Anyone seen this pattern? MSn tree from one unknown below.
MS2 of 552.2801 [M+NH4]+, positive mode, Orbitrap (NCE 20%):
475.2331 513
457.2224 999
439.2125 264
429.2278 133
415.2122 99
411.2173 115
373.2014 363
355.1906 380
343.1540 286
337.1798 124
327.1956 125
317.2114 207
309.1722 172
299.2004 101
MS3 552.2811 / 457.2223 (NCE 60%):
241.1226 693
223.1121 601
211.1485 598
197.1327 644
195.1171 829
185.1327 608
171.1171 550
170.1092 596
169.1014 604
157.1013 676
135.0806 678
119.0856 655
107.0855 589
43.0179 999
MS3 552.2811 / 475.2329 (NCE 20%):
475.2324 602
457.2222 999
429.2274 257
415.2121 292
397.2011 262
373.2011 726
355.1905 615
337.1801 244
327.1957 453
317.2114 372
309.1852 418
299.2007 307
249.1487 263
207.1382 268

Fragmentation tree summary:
C28H42NO10+, minus C2H9NO3 gives C26H33O7+
C28H42NO10+, minus C2H7NO2 gives C26H35O8+
formula	C28H38O10
smiles	C=C1CC2C3(C)C(O)CC(=O)C(C)(C)C3C(O)C(OC(C)=O)C2(C)C2C(=O)OC(C)(C(=O)OC)C(=O)C12C
